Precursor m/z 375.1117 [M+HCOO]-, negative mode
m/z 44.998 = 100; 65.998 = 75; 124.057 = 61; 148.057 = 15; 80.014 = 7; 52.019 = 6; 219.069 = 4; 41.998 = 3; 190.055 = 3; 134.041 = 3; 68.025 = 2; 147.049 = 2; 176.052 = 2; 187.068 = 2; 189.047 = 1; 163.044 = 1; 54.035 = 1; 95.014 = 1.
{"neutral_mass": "330.1128", "candidate_formulas": "C8H17ClF2N8O2 (+1.2 ppm), C13H16F2N4O4 (-1.4 ppm), C16H15FN4O3 (+2.1 ppm), C12H23FO7S (-4.1 ppm); 29 CHNOPSFCl formulas within 5 ppm", "formula": "C16H15FN4O3", "fragments": "219.069 C10H8FN4O-; 124.057 C7H7FN-; 41.998 CNO-", "diagnostic_ions": "41.998 = cyanate", "groups": "amide, alcohol, benzene ring, furan, aryl fluoride", "smiles": "Cc1c(F)cccc1NC(=O)c1cn(CC(O)c2ccco2)nn1", "instrument": "Orbitrap ID-X", "collision_energy": "60% (normalized)"}
